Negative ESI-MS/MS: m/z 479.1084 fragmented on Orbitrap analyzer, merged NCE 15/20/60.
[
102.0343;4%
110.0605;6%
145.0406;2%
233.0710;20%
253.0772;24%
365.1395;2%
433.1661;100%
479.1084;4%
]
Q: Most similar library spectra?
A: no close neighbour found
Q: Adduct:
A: [M+Cl]-
Q: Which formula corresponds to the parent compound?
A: C24H25FO5S
Q: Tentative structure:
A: Cc1ccc(C2OC(CO)C(O)C(O)C2O)cc1Cc1ccc(-c2ccc(F)cc2)s1
Q: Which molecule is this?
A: Canagliflozin
